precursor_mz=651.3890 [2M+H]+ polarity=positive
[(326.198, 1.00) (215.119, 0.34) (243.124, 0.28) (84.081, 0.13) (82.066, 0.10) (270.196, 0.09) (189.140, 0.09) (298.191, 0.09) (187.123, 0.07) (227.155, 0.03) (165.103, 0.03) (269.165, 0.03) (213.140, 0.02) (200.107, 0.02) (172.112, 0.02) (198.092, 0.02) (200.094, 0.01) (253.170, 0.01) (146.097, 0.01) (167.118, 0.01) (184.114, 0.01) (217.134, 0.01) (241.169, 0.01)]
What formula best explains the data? C18H23N5O. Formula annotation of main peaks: 326.198 C18H24N5O+, 243.124 C13H15N4O+, 84.081 C5H10N+, 82.066 C5H8N+. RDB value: 10. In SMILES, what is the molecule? Cc1ccc2c(c1)N(C(=O)c1nnn(C3CCNCC3)c1C)CC2. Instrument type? Bruker timsTOF Pro 2. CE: 40 eV. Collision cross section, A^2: 270.9.
